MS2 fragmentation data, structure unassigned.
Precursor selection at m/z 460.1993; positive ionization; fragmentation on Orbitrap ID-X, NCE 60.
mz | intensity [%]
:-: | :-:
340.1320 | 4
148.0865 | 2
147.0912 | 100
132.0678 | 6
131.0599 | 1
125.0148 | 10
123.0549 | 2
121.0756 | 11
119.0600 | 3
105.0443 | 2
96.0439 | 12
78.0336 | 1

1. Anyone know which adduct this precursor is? [M+H]+
2. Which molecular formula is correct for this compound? C25H26ClN7
3. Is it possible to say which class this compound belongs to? Piperazines
4. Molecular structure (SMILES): Clc1ccc(Cc2nc3nc4c(c(N5CCN(c6ccccn6)CC5)n3n2)CCCC4)cc1
5. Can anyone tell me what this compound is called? 1-{2-[(4-CHLOROPHENYL)METHYL]-5H,6H,7H,8H-[1,2,4]TRIAZOLO[3,2-B]QUINAZOLIN-9-YL}-4-(PYRIDIN-2-YL)PIPERAZINE
